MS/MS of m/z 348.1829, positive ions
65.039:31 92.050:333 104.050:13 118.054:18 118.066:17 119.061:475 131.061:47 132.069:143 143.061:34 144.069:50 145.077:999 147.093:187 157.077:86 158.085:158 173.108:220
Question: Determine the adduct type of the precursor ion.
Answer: [M+H]+
Question: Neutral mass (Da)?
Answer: 347.1746
Question: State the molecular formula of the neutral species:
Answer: C20H21N5O
Question: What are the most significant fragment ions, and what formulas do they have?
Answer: 173.108 C11H13N2+, 147.093 C9H11N2+, 145.077 C9H9N2+, 119.061 C7H7N2+, 92.050 C6H6N+
Question: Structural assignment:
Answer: CCn1c(C(C)NCC(=O)Nc2ccc(C#N)cc2)nc2ccccc21
Question: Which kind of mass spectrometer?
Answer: Bruker timsTOF Pro 2
Question: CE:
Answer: 60 eV
Question: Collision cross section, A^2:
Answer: 192.5
